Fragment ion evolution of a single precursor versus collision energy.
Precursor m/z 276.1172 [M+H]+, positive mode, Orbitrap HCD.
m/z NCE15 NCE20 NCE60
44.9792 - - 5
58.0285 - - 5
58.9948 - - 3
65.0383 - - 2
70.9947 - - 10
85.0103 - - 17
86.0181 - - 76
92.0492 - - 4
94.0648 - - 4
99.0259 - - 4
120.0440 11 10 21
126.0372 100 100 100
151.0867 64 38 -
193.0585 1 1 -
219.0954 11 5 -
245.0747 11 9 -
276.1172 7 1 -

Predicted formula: C14H17N3OS
SMILES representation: CNC(=O)c1ccc(NCc2nc(C)c(C)s2)cc1
